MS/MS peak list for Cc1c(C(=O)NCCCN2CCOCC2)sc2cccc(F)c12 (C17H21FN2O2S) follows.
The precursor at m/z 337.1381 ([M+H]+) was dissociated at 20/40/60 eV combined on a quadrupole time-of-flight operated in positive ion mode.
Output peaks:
145.0111 (4, C9H5S+), 165.0172 (24, C9H6FS+), 193.0123 (100, C10H6FOS+), 195.0090 (5), 250.0700 (34, C13H13FNOS+), 252.0680 (2), 337.1386 (47, C17H22FN2O2S+)
CCS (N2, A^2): 177.7
